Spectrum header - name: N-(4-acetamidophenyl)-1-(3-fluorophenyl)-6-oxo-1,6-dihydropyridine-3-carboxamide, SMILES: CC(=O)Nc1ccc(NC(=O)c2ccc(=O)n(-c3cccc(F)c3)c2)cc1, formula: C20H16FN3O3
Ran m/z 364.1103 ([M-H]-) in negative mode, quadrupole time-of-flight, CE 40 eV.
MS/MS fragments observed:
91.031(0.051)
133.036(0.061)
158.040(0.087)
160.056(1.000)
175.050(0.249)
188.053(0.040)
